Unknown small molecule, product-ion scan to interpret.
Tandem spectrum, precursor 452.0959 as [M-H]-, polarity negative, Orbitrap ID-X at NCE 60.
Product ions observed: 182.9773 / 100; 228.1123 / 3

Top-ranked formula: C22H20ClN5O2S
Canonical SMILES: O=C(Cn1nc(C(=O)N2CCCCC2)c2ccccc21)Nc1nc2ccc(Cl)cc2s1
Name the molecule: N~1~-(6-CHLORO-1,3-BENZOTHIAZOL-2-YL)-2-[3-(PIPERIDINOCARBONYL)-1H-INDAZOL-1-YL]ACETAMIDE
